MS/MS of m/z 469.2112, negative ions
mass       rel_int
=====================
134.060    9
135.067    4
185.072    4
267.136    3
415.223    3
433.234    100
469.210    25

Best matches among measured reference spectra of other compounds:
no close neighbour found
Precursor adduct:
[M+Cl]-
Uncharged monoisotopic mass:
434.2430
What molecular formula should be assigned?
C24H30N6O2
Precursor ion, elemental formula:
C24H30ClN6O2-
Structure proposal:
CCc1cnn2c(Nc3cccc(NC(=O)C=C)c3)cc(N3CCCCC3CCO)nc12
What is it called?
CDK12-IN-E9
Instrument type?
Orbitrap ID-X, MSn scans merged into one pseudo-MS2
Which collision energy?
merged NCE 15/20/40/60
